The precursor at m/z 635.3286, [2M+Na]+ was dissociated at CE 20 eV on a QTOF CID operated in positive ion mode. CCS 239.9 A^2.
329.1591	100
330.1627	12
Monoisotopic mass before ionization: 306.1692
Suggest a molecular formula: C15H22N4O3
Annotate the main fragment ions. 329.1591 C15H22N4NaO3+
